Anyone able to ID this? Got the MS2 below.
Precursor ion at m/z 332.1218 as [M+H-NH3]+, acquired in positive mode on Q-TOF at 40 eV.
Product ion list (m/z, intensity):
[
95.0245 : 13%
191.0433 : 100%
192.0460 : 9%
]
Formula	C14H19F3N4O3
Smiles	COCC1(C(N)=O)CCCN1C(=O)c1cnn(CCC(F)(F)F)c1
